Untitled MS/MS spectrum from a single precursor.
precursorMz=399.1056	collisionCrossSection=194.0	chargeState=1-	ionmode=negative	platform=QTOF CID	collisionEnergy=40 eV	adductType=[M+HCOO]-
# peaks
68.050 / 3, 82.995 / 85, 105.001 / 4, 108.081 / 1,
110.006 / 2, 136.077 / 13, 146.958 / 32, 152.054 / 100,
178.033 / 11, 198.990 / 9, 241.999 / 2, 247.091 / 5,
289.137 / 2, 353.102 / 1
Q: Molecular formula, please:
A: C16H22N2O3S2
Q: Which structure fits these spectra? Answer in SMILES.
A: CC1CC(NC(=O)NCC2=CCCCC2)c2ccsc2S1(=O)=O
